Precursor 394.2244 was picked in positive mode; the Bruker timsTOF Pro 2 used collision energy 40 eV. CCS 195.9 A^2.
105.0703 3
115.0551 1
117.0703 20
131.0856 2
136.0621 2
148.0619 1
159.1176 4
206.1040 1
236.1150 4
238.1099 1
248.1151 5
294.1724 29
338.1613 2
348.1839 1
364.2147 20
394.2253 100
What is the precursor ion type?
[M+H]+
Formulas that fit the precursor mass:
C16H33Cl2N7 (-0.8 ppm), C10H30F2N9O3P (-1.5 ppm), C22H27N5O2 (+1.6 ppm), C14H28F5N5O2 (+2.1 ppm), C18H33ClFN3O3 (-5.9 ppm); 45 CHNOPSFCl formulas within 10 ppm
What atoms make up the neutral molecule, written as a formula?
C22H27N5O2
Fragmentation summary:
364.2147 C21H26N5O+; 294.1724 C17H20N5+; 248.1151 C11H14N5O2+; 236.1150 C10H14N5O2+; 117.0703 C9H9+
Which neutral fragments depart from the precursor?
CH2O (formaldehyde) to 364.2147
Structure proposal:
CC1(C)CN(c2ncnc3c2ncn3CC2(CO)COC2)CCc2ccccc21
